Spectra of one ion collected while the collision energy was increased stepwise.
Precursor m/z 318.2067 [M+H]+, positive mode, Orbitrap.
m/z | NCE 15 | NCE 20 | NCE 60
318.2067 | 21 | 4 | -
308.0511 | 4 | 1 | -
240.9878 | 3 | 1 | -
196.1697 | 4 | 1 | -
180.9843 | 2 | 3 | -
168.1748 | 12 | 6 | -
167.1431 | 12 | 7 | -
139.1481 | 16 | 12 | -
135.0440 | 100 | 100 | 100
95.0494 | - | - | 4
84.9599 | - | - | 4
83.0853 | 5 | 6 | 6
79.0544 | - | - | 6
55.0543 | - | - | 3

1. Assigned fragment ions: 168.1748 C11H22N+, 167.1431 C11H19O+, 139.1481 C10H19+, 135.0440 C8H7O2+
2. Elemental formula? C19H27NO3
3. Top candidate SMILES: CCCCC1CCC(C(=O)NCc2ccc3c(c2)OCO3)CC1
